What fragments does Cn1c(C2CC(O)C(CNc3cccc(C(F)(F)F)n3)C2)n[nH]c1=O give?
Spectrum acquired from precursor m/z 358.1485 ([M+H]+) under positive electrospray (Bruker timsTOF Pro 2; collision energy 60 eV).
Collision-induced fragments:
x=77.0390 y=78 "C6H5+" / x=79.0550 y=31 / x=128.0313 y=47 / x=150.0675 y=21 / x=155.0422 y=100 / x=162.0672 y=27 / x=163.0740 y=25 / x=175.0488 y=35 "C7H6F3N2+"
